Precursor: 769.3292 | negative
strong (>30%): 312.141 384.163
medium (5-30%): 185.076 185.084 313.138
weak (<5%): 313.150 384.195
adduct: [2M-H]-
formula: C22H24FNO4
fragments: 312.141 C19H19FNO2-
groups: carboxylic acid; amide; benzene ring; aryl fluoride
smiles: Cc1ccc(-c2ccc(C(=O)N(CCC(=O)O)C3CCOCC3)c(F)c2)cc1
name: 3-(1-{3-fluoro-4'-methyl-[1,1'-biphenyl]-4-yl}-N-(oxan-4-yl)formamido)propanoic acid
instrument: Bruker timsTOF Pro 2
collision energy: 40 eV
ccs: 272.0
